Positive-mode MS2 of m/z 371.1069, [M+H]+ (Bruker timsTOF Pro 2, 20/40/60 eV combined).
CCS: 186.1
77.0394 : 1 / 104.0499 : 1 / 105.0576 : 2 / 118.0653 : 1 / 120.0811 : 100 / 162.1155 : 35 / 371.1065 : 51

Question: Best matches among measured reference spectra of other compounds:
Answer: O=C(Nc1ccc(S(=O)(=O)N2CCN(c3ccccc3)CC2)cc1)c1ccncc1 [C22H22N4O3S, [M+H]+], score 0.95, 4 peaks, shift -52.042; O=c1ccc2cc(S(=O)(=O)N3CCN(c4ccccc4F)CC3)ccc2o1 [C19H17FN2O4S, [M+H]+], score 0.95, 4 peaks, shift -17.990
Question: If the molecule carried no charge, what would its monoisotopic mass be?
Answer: 370.0987
Question: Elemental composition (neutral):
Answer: C19H18N2O4S
Question: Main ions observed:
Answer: 162.1155 C10H14N2+, 120.0811 C8H10N+
Question: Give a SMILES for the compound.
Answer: O=c1ccc2cc(S(=O)(=O)N3CCN(c4ccccc4)CC3)ccc2o1
